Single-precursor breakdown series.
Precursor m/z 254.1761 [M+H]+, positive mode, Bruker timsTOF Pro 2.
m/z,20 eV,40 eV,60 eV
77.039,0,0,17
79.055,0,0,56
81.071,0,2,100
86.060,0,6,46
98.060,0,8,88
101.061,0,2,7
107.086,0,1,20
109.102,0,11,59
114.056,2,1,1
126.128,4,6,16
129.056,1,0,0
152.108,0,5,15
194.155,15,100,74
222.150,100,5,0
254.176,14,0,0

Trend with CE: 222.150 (C13H20NO2+) dominant early, 81.071 (C6H9+) dominant late.
{"fragments": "222.150 C13H20NO2+; 194.155 C12H20NO+; 152.108 C9H14NO+; 126.128 C8H16N+; 109.102 C8H13+; 107.086 C8H11+; 98.060 C5H8NO+; 86.060 C4H8NO+", "formula": "C14H23NO3", "smiles": "COC(=O)CCCC(=O)N1CCC2(CCCC2)C1"}
